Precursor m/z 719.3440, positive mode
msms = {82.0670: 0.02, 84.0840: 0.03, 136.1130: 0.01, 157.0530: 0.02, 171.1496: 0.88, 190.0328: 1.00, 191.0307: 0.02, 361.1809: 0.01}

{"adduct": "[2M+H]+", "formula": "C19H25N3O2S", "smiles": "C1CC(NC(=O)C(C)C)CCN1C(=O)c1c[nH]cc1-c1ccc(C)s1", "instrument": "Bruker timsTOF Pro 2", "collision_energy": "60 eV", "ccs": "279.0"}
